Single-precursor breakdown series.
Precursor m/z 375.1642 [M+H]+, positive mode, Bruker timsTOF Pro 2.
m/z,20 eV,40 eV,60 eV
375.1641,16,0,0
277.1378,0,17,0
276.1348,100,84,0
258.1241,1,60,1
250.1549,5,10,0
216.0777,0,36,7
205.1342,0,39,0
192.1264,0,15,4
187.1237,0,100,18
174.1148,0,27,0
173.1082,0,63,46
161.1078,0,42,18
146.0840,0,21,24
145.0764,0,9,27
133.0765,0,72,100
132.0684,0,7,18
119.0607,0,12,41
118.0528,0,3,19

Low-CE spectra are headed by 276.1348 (C14H18N3O3+); high-CE spectra are headed by 133.0765 (C8H9N2+).
{"fragments": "276.1348 C14H18N3O3+, 258.1241 C14H16N3O2+, 250.1549 C13H20N3O2+, 161.1078 C10H13N2+, 146.0840 C9H10N2+, 145.0764 C9H9N2+, 133.0765 C8H9N2+, 132.0684 C8H8N2+", "formula": "C16H21F3N4O3", "smiles": "O=C(CNc1ccccc1N1CCC(O)CC1)NC(=O)NCC(F)(F)F"}
